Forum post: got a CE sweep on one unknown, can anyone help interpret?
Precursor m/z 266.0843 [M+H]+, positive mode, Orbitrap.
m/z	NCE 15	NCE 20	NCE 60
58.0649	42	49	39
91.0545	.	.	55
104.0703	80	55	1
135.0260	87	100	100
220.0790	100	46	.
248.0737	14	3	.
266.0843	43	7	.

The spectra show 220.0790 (C12H14NOS+) as the strongest signal at low energy, with 135.0260 (C8H7S+) taking its place at high energy.
Annotate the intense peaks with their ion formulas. 248.0737 C13H14NO2S+, 220.0790 C12H14NOS+, 135.0260 C8H7S+, 104.0703 C4H10NO2+, 91.0545 C7H7+, 58.0649 C3H8N+. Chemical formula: C13H15NO3S. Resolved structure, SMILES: CC(C)(NC(=O)C1CSc2ccccc21)C(=O)O.
